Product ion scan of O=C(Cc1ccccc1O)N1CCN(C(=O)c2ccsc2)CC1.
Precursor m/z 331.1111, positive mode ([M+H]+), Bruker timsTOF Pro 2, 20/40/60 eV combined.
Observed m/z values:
>30% | 107.0497 [C7H7O+] 110.9904 [C5H3OS+] 197.0750 [C9H13N2OS+]
5-30% | 77.0388 [C6H5+] 82.9951 [C4H3S+] 203.1183 [C12H15N2O+] 313.1010 [C17H17N2O2S+] 331.1118 [C17H19N2O3S+]
Ion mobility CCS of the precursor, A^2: 178.3
